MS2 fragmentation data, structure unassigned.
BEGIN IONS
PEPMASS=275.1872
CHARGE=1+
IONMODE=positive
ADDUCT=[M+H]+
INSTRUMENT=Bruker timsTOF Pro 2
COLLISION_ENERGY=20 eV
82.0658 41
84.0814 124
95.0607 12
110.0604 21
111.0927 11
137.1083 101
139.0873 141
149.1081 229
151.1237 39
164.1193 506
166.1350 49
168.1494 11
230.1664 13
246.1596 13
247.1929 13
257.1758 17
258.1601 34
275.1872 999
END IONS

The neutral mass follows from [M+H]+ as 275.1872 - 1.0073 = 274.1799 Da.
Within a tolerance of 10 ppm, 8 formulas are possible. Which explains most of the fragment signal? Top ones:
C15H22N4O +2.1 ppm, 100%
C12H23FN4O2 -2.1 ppm, 42%
C13H27N2O2P -4.0 ppm, 78%
C14H27ClN2O -4.6 ppm, 18%
C8H19FN10 +7.7 ppm, 84%
For C15H22N4O, m/z 139.0873 corresponds to C7H11N2O+; C8H19FN10 offers no such fragment.
C15H22N4O (+2.1 ppm, RDBE 7) gives the best fit to the product ions.
Fragment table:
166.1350 C9H16N3+, loss of C6H7NO
164.1193 C9H14N3+, loss of C6H9NO
149.1081 C9H13N2+, loss of C6H10N2O
139.0873 C7H11N2O+, loss of C8H12N2
137.1083 C8H13N2+, loss of C7H10N2O
84.0814 C5H10N+, loss of C10H13N3O; tetrahydropyridinium (piperidine type)
82.0658 C5H8N+, loss of C10H15N3O
Bond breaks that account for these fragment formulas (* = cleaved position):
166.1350 *N1Cc2cn[nH]c2CC(C)(C)C1
164.1193 *N1Cc2cn[nH]c2CC(C)(C)C1
149.1081 *Cc1cn[nH]c1CC(C)(C)C*
84.0814 *C12CC1CCN2
The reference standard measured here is (1S,5R)-1-{7,7-dimethyl-1H,4H,5H,6H,7H,8H-pyrazolo[4,3-c]azepine-5-carbonyl}-2-azabicyclo[3.1.0]hexane, C15H22N4O, CC1(C)Cc2[nH]ncc2CN(C(=O)C23CC2CCN3)C1.
